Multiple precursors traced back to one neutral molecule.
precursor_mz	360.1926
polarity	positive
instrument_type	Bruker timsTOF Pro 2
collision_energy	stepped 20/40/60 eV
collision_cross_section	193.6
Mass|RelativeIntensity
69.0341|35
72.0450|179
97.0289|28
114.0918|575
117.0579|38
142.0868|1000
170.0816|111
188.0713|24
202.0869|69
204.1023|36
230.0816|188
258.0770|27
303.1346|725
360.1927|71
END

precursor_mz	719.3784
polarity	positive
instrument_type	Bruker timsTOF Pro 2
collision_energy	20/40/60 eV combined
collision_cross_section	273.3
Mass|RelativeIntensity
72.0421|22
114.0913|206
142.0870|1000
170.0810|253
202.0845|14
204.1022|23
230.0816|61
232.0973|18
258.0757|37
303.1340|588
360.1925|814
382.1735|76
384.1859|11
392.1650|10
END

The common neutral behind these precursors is 359.1853 from 360.1926 as [M+H]+, 359.1856 from 719.3784 as [2M+H]+.
1. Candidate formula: C19H25N3O4
2. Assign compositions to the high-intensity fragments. from the [M+H]+ precursor, 303.1346 C16H19N2O4+; 230.0816 C13H12NO3+; 142.0868 C7H12NO2+; 114.0918 C6H12NO+; 72.0450 C3H6NO+
3. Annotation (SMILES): O=C(C1CCC(C(=O)Nc2cc(C(=O)NC3CC3)ccc2C)O1)N(C)C
